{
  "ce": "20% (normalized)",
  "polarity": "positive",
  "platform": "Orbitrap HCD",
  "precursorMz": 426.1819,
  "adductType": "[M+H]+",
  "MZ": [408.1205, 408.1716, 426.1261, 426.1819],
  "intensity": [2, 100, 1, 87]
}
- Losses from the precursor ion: H2O (water) to 408.1716
- Chemical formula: C21H24ClN7O
- How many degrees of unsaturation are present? 13
- Please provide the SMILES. C(Nc1ncc(-c2ccnc(Nc3ccnc(Cl)c3)n2)c(CC2CC2)n1)C(C)(C)O
- Compound: Vps34-IN-1
